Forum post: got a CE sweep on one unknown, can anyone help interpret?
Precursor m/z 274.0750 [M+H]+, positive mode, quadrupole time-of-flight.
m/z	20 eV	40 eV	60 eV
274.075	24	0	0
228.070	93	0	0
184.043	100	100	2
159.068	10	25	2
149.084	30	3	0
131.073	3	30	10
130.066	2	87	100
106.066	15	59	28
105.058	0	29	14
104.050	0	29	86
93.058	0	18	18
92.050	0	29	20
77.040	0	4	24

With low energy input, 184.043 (C8H10NO2S+) is the prominent product ion; with high energy input, 130.066 (C9H8N+) is.
Fragmentation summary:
228.070 C10H14NO3S+, 184.043 C8H10NO2S+, 159.068 C10H9NO+, 149.084 C9H11NO+, 130.066 C9H8N+, 106.066 C7H8N+, 105.058 C7H7N+, 104.050 C7H6N+
Which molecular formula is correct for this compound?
C11H15NO5S
Any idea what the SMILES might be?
CC(O)(CNc1ccccc1S(C)(=O)=O)C(=O)O
